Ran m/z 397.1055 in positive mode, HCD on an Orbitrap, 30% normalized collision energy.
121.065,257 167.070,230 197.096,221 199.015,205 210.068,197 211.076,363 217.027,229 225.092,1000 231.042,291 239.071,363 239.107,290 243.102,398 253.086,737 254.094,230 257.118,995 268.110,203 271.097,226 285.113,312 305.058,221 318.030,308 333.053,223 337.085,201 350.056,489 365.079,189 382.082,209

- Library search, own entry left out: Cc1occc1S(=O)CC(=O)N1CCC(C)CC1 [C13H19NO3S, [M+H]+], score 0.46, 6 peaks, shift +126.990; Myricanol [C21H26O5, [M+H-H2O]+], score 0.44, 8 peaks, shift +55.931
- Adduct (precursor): [M+H]+
- Candidate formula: C18H21O8P
- Annotated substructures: methoxy; phosphate; benzene ring
- Suggested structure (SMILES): COc1ccc(C=Cc2cc(OC)c(OC)c(OC)c2)cc1OP(=O)(O)O
- Compound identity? Fosbretabulin
